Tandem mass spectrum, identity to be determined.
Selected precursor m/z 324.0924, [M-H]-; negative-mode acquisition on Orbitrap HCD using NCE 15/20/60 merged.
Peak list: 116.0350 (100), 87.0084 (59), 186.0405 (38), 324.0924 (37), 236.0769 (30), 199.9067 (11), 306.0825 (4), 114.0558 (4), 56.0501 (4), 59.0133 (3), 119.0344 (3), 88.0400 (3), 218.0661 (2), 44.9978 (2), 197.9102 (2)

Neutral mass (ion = [M-H]-): 324.0924 + 1.0073 = 325.0997 Da.
Against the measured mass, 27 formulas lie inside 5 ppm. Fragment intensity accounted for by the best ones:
C10H14F3N5O4 -0.3 ppm, 94%
C11H18F2N3O4P -1.9 ppm, 95%
C11H19NO10 -3.8 ppm, 95%
C7H15F4N5O5 -3.9 ppm, 95%
C13H21F2NO2S2 +4.6 ppm, 92%
Equal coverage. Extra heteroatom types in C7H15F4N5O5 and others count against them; C11H19NO10 stands (-3.8 ppm, RDBE 3).
Proposed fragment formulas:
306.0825 C11H16NO9-, loss of water (H2O)
236.0769 C8H14NO7-, loss of C3H4O3
186.0405 C7H8NO5-, loss of C4H10O5
116.0350 C4H6NO3-, loss of C7H12O7
114.0558 C5H8NO2-, loss of C6H10O8
87.0084 C3H3O3-, loss of C8H15NO7
56.0501 C3H6N-, loss of C8H12O10
Assign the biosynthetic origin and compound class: Carbohydrates > Aminosugars and aminoglycosides > Aminosugars
Source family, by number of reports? Hominidae
The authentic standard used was 3,5-Dideoxy-5-((Hydroxyacetyl)amino)-D-glycero-D-galacto-2-nonulosonic Acid, C11H19NO10, SMILES O=C(CO)NC1C(O)CC(O)(C(=O)O)OC1C(O)C(O)CO.
